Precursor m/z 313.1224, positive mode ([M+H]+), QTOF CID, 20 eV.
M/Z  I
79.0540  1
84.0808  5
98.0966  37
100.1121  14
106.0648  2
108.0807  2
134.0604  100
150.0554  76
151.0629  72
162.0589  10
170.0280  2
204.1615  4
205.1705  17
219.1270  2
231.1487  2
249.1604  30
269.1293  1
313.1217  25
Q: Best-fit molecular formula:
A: C14H20N2O4S
Q: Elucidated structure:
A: CC1CCCN(S(=O)(=O)N(C)c2ccc(C(=O)O)cc2)C1
